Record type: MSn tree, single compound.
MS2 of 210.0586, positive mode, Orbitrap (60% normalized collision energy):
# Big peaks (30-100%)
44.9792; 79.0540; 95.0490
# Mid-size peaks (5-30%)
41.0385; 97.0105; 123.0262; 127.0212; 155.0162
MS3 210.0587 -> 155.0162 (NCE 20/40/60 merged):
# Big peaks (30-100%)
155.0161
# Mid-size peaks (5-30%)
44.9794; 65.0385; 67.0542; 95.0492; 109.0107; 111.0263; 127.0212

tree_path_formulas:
C10H12NO2S+ -(C3H5N)-> C7H7O2S+
PRECURSOR_TYPE:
[M+H]+
State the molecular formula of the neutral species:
C10H11NO2S
Resolved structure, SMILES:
O=C(O)c1cc2c(s1)CN(C1CC1)C2
